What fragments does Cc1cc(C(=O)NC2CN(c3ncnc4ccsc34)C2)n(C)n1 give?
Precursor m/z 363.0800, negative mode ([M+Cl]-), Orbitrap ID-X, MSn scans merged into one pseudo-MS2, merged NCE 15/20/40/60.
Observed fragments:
high: 41.9984 [CNO-] 327.1025 [C15H15N6OS-]. mid: 54.0348 [C3H4N-] 95.0615 [C5H7N2-] 99.0266 149.0177 [C7H5N2S-] 150.0130 [C6H4N3S-] 231.0342 [C10H7N4OS-].
